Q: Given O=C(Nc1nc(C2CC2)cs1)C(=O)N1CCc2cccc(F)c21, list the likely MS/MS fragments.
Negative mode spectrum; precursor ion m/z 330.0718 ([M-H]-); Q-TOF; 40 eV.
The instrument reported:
over 30%: 134.041 [C8H5FN-], 136.057 [C8H7FN-] | 5 to 30%: 160.041 [C9H6NO2-], 184.052, 248.083, 282.071 [C15H12N3OS-] | up to 5%: 97.012, 109.046 [C7H6F-], 159.057, 220.088, 222.104, 250.099
